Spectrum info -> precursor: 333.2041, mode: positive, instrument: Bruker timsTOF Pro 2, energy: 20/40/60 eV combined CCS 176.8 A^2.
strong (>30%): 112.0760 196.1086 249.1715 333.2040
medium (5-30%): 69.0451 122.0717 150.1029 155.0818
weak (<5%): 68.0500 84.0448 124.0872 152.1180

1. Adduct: [M+H]+
2. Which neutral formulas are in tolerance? C16H24N6O2 (+2.3 ppm), C10H26F2N6O4 (-4.6 ppm), C17H29FO5 (-9.3 ppm); 28 CHNOPSFCl formulas within 10 ppm
3. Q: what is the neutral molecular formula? C16H24N6O2
4. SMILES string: Cc1noc(C2C(C)OCCN2Cc2nnc(C3CCC3)n2C)n1
